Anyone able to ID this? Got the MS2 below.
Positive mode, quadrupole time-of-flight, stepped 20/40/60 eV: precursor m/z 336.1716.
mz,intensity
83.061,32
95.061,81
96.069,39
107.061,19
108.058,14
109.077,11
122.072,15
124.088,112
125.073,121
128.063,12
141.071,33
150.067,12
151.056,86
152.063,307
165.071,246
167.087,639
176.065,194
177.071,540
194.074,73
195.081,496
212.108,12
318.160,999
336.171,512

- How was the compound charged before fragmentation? [M+H]+
- Characteristic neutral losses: H2O (water) to 318.160
- Give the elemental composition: C20H21N3O2
- Proposed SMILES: Cn1nccc1C(CO)NC(=O)C1CC1c1ccc2ccccc2c1
